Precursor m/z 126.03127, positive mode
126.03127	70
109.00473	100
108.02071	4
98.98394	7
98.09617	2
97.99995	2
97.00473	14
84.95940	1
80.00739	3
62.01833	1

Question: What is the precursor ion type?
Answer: [M+H]+
Question: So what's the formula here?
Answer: C2H8NO3P
Question: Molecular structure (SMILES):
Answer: NCCP(=O)(O)O
Question: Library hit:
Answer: (2-Aminoethyl)phosphonic acid
Question: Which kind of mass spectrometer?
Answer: Orbitrap ID-X
Question: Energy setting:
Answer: NCE 20%
